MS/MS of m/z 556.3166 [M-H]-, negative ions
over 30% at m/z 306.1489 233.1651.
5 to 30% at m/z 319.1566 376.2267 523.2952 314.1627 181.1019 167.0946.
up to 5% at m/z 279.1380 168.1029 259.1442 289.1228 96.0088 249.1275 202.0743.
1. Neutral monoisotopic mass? 557.3254
2. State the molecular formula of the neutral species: C34H43N3O4
3. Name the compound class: Carboxylic acids and derivatives / Amino acids, peptides, and analogues
4. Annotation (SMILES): Cc1cc(CCCC(CC(=O)NO)C(=O)NC(C(=O)NC(C)c2ccccc2)C(C)(C)C)ccc1-c1ccccc1
5. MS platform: Orbitrap ID-X
6. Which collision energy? NCE 45
